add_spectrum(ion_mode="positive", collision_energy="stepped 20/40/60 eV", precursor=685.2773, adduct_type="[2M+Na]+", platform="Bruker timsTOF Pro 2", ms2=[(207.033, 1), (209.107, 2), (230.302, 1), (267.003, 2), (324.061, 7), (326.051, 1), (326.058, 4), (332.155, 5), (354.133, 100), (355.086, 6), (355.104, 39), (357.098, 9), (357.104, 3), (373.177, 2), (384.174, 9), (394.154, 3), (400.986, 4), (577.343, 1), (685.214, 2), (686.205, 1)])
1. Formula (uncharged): C16H18FN5O2
2. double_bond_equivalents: 10
3. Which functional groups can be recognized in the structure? lactam, urea, benzene ring, pyrazole, aryl fluoride
4. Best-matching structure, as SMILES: c1ccc(F)cc1N1CCCC(NC(=O)NCc2cc[nH]n2)C1=O
